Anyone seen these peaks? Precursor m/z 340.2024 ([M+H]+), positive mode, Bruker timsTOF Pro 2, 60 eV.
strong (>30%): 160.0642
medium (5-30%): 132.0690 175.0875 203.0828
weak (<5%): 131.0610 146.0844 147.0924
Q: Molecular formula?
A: C20H25N3O2
Q: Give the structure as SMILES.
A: CC1C(=O)Nc2cc(C(=O)N3CC(C4CC4)C3C3CC3)ccc2N1C
